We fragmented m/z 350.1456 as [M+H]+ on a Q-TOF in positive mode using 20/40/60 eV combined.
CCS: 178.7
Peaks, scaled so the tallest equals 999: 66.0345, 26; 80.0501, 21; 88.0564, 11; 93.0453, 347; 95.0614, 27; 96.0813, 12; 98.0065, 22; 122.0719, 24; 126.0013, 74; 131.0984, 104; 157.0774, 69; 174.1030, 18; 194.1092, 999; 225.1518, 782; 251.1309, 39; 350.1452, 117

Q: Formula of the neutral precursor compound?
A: C16H20FN5OS
Q: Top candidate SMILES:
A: CN(CC1CC(F)CN1Cc1cncnc1)C(=O)Nc1ccsc1
